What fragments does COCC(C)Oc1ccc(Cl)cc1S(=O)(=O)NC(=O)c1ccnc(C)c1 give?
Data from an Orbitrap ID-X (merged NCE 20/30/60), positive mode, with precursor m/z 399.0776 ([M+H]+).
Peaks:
**MINOR, <5%** 45.0334 [C2H5O+], 93.0570 [C6H7N+], 109.0756 [C6H9N2+], 120.0442 [C7H6NO+], 199.0171 [C7H7N2O3S+]
**INTERMEDIATE, 5-30%** 94.0647 [C6H8N+], 138.0547, 327.0202 [C13H12ClN2O4S+], 399.0774 [C17H20ClN2O5S+]
**DOMINANT, >30%** 73.0645 [C4H9O+], 119.0601 [C7H7N2+], 137.0706 [C7H9N2O+], 217.0278
